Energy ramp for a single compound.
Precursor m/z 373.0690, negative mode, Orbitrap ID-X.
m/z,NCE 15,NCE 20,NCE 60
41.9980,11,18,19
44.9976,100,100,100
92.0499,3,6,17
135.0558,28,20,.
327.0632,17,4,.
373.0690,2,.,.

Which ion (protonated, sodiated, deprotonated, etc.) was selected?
[M+HCOO]-
Peak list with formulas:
327.0632 C17H15N2OS2-; 135.0558 C7H7N2O-; 92.0499 C6H6N-; 41.9980 CNO-
What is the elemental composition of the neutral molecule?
C17H16N2OS2
Suggested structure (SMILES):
O=C(NCCc1ccc(-c2cccs2)s1)Nc1ccccc1
Compound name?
3-(2-{[2,2'-bithiophene]-5-yl}ethyl)-1-phenylurea
